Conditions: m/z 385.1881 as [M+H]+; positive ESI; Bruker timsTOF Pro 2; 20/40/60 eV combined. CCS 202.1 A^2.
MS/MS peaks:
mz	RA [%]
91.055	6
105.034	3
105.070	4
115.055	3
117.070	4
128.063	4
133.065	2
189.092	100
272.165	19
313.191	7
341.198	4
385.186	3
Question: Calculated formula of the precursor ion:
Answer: C20H25N4O4+
Question: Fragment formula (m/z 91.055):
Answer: C7H7+
Question: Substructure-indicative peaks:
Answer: 105.034 = benzoyl; 91.055 = benzyl/tropylium
Question: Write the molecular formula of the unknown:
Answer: C20H24N4O4
Question: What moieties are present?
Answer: carboxylic acid; amide; benzene ring; piperidine
Question: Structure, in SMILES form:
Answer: O=C(O)c1cn(C2CCCN(C(=O)c3ccc(C4CCOCC4)cc3)C2)nn1
